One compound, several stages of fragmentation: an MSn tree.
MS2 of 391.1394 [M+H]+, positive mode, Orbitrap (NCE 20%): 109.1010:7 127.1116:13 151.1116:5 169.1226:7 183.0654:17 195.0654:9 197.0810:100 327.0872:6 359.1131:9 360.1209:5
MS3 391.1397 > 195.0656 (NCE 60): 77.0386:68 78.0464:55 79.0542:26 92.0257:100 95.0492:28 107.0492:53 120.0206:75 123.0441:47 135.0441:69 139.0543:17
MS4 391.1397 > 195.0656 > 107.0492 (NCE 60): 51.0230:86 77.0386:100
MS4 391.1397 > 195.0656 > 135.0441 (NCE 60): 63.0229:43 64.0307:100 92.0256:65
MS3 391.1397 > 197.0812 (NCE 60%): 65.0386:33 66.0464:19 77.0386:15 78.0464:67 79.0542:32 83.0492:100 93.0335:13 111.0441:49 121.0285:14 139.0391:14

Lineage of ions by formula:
C20H23O8+ -(C10H12O4)-> C10H11O4+ -(C3H4O3)-> C7H7O+
C20H23O8+ -(C10H12O4)-> C10H11O4+ -(C2H4O2)-> C8H7O2+
C20H23O8+ -(C10H10O4)-> C10H13O4+
1. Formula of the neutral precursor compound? C20H22O8
2. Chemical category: Isoflavonoids / Isoflavanquinones
3. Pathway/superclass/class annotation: Shikimates and Phenylpropanoids; Lignans; Dibenzocyclooctadienes lignans
4. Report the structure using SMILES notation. COC1=C(OC)C(=O)C(C2COc3c(cc(OC)c(OC)c3OC)C2)=CC1=O
5. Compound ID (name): Abruquinone b
